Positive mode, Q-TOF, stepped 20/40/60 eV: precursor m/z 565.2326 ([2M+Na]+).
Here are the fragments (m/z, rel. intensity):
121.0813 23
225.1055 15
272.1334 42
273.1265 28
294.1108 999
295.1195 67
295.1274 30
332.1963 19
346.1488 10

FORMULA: C16H17NO3
FRAGMENTS: 294.1108 C16H17NNaO3+
